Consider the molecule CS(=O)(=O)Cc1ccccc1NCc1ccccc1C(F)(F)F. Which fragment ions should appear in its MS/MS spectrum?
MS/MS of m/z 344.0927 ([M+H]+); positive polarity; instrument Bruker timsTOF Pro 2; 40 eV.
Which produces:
91.0547 (rel. 10.4)
106.0656 (rel. 6.9)
109.0451 (rel. 2.1)
134.0407 (rel. 3.9)
159.0420 (rel. 10.2)
204.0811 (rel. 19.2)
224.0874 (rel. 14.8)
244.0939 (rel. 100.0)
264.0999 (rel. 14.3)
CCS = 169.5
